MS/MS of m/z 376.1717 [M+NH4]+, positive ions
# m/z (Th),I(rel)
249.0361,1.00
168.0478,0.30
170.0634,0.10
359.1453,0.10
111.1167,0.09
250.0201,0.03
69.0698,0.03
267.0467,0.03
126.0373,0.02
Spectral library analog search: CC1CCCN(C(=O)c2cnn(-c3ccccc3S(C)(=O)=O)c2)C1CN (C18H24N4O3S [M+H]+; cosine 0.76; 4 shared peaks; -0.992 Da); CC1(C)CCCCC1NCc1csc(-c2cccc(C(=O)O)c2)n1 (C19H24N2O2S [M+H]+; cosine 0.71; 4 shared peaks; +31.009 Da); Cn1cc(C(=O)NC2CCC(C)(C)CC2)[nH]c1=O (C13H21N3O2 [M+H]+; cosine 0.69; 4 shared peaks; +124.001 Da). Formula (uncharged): C16H26N2O3S2. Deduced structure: CC(=O)NCCc1ccc(S(=O)(=O)NC2CCCCCCC2)s1. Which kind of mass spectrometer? Orbitrap ID-X. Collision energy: NCE 15%.
